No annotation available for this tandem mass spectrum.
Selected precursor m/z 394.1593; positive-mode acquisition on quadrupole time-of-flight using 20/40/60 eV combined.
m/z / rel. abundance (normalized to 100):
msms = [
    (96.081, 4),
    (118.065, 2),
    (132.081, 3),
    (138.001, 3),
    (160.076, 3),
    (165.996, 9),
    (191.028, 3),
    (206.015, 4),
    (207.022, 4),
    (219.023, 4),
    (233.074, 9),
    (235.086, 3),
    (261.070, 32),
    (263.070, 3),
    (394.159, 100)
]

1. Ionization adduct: [M+H]+
2. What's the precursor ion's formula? C22H24N3O2S+
3. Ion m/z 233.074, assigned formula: C12H13N2OS+
4. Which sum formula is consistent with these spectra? C22H23N3O2S
5. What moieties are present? amide; benzene ring; thiophene; pyrimidine
6. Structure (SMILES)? Cc1c(C(=O)N2c3ccccc3CC2C)sc2nc3n(c(=O)c12)CCCCC3
